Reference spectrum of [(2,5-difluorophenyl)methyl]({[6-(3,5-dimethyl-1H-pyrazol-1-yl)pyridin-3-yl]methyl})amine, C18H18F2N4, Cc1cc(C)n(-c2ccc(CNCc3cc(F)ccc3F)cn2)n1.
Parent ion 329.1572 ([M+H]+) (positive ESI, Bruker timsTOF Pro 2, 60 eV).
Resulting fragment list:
159.0926: 1.000
127.0367: 0.509 (C7H5F2+)
160.0906: 0.284
130.0663: 0.274
201.1142: 0.240 (C11H13N4+)
173.0949: 0.174 (C10H11N3+)
174.1032: 0.173 (C10H12N3+)
131.0734: 0.159
